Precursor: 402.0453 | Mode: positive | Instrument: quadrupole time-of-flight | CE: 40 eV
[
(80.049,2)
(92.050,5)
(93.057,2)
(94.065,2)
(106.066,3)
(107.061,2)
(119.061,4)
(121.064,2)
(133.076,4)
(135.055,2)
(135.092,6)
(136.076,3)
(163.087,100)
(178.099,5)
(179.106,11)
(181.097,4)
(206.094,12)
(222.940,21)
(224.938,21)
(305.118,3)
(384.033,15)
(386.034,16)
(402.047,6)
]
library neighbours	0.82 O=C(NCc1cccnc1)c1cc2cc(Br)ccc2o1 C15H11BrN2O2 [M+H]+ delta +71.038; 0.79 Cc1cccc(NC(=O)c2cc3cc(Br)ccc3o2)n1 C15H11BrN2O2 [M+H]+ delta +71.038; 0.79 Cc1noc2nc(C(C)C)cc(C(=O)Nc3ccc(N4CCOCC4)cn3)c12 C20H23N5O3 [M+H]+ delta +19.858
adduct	[M+H]+
neutral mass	401.0375
formula	C18H16BrN3O3
smiles	O=C(Nc1ccc(N2CCOCC2)cn1)c1cc2cccc(Br)c2o1
name	7-bromo-N-[5-(morpholin-4-yl)pyridin-2-yl]-1-benzofuran-2-carboxamide
